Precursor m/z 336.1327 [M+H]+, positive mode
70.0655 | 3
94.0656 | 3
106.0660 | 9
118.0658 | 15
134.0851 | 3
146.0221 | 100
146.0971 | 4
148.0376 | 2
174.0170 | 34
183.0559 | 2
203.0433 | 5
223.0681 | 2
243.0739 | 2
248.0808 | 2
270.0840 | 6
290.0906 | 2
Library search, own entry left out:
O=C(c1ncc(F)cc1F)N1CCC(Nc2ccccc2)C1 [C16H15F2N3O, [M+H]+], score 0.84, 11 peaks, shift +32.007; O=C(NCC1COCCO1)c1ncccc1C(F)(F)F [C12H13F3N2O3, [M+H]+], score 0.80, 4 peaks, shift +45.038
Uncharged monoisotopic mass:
335.1245
Possible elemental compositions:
C12H22FN5OS2 (+1.3 ppm), C17H16F3N3O (+2.6 ppm), C14H25NO4S2 (+8.7 ppm); 57 CHNOPSFCl formulas within 10 ppm
Give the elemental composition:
C17H16F3N3O
Rings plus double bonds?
10
Substructures:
amide; aniline nitrogen; benzene ring; pyridine; pyrrolidine; trifluoromethyl
Predicted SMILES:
c1(C(F)(F)F)cccnc1C(=O)N1CCC(Nc2ccccc2)C1
Which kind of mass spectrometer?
Bruker timsTOF Pro 2
Which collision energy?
40 eV
Collision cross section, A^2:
169.6
